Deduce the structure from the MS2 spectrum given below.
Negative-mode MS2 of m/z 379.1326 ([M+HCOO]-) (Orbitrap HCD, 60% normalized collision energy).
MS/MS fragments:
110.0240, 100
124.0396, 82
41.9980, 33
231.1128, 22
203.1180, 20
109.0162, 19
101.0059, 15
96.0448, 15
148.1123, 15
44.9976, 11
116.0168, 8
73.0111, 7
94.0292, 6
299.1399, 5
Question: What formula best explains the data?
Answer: C17H22N2O3S
Question: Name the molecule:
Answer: N-(4-butylphenyl)-2-(2-methyl-3,5-dioxothiomorpholin-4-yl)acetamide
Question: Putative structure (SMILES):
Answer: O=C1C(C)SCC(=O)N1CC(=O)Nc1ccc(CCCC)cc1
